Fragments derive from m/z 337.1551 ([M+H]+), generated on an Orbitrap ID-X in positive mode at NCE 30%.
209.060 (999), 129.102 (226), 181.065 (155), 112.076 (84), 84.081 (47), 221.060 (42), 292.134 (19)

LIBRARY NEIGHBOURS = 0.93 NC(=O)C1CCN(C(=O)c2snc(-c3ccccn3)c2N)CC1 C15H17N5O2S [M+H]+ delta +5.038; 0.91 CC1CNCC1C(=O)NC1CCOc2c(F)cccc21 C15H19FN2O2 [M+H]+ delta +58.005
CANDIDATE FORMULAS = C14H25ClF4O2 (-0.3 ppm), C20H20N2O3 (+1.3 ppm), C18H22F2N2S (+1.9 ppm), C8H23F2N6O4P (-2.4 ppm), C19H25ClO3 (-4.2 ppm); 27 CHNOPSFCl formulas within 5 ppm
FORMULA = C20H20N2O3
DIAGNOSTIC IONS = 84.081 = tetrahydropyridinium (piperidine type)
GROUPS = amide, benzene ring, piperidine, furan
SMILES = NC(=O)C1CCCN(C(=O)Cc2cc3c(ccc4ccccc43)o2)C1
